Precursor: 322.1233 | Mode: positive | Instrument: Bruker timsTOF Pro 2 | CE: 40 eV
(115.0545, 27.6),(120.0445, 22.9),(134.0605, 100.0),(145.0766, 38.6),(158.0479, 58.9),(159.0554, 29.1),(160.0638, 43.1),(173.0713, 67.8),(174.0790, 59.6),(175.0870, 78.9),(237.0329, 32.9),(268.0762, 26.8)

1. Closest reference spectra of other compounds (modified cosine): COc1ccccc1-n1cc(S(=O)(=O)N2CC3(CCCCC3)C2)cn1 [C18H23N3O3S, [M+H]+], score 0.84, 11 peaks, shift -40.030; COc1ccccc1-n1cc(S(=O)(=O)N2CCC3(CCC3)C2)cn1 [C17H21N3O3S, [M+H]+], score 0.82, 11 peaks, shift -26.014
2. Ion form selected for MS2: [M+H]+
3. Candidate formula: C15H19N3O3S
4. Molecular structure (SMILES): COc1ccccc1-n1cc(S(=O)(=O)N(C)CC2CC2)cn1
5. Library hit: N-(cyclopropylmethyl)-1-(2-methoxyphenyl)-N-methyl-1H-pyrazole-4-sulfonamide
